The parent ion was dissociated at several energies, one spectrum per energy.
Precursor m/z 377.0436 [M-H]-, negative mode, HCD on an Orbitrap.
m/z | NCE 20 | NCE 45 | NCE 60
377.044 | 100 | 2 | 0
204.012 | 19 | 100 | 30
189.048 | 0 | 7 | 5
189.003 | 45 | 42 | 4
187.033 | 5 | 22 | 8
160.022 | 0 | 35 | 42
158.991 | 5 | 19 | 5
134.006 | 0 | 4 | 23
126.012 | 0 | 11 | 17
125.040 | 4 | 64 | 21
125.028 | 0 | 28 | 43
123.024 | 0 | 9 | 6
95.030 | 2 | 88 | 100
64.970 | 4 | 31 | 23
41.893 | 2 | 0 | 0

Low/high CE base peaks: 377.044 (C17H14FN2O3S2-) / 95.030 (C6H4F-).
Note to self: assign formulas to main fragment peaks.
189.003 C7H6FO3S-, 95.030 C6H4F-, 64.970 HO2S-
Identify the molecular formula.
C17H15FN2O3S2
Propose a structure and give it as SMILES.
c1cc(-c2ncccc2CNS(=O)(=O)c2cc(F)ccc2OC)cs1
